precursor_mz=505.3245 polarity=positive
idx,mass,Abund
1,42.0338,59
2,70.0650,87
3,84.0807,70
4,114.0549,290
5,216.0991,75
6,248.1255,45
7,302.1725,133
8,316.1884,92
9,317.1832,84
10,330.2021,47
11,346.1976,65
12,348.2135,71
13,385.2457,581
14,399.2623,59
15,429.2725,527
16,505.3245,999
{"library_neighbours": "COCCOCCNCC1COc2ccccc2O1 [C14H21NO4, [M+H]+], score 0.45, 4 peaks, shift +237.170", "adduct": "[M+H]+", "formula": "C24H40N8O4", "diagnostic_ions": "84.0807 = tetrahydropyridinium (piperidine type)", "class": "Amines", "groups": "alcohol; piperidine; pyrimidine", "smiles": "OCCN(CCO)c1nc(N2CCCCC2)c2nc(N(CCO)CCO)nc(N3CCCCC3)c2n1", "name": "dipyridamole", "main_genus": "Prangos", "instrument": "Orbitrap ID-X, MSn scans merged into one pseudo-MS2", "collision_energy": "stepped or merged NCE 20/40/60"}
